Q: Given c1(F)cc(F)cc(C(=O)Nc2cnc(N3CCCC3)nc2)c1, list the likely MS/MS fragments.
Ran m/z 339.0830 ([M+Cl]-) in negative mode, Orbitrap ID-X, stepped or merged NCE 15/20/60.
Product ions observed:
303.106	100
113.020	52
93.014	13
189.077	6
157.010	2
